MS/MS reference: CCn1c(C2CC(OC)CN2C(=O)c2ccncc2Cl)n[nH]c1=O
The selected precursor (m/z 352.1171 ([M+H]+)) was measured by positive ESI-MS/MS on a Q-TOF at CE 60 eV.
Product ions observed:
"mz","I(rel)"
"76.0184","5"
"84.9841","24"
"86.0351","5"
"94.0528","3"
"111.9953","93"
"112.0511","5"
"136.0512","13"
"139.9901","100"
Ion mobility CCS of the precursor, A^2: 177.0
